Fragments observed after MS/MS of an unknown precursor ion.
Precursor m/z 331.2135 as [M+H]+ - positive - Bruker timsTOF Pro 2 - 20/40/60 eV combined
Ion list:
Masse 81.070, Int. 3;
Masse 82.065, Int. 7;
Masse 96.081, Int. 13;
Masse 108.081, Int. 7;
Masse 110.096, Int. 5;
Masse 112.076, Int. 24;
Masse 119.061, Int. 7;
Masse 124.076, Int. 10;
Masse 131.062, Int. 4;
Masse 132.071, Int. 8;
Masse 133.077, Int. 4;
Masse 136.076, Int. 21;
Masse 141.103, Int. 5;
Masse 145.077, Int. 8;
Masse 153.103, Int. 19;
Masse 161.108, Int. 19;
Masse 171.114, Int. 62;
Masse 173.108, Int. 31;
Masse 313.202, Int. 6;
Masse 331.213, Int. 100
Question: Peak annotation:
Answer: 173.108 C11H13N2+; 171.114 C8H15N2O2+; 112.076 C6H10NO+
Question: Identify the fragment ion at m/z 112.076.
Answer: C6H10NO+
Question: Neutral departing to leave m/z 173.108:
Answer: C7H14N2O2
Question: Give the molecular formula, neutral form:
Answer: C18H26N4O2
Question: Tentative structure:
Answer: CCCn1c(CN2CCCC(O)(CC(N)=O)C2)nc2ccccc21
